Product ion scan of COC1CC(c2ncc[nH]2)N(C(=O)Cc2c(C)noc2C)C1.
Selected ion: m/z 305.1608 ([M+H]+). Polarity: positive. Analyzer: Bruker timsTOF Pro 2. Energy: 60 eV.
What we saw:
mz: [68.050,69.045,74.060,78.034,82.066,92.050,95.061,100.076,107.060,110.061,119.061]
I: [47,22,6,34,3,4,17,3,5,7,100]
CCS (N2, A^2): 169.6
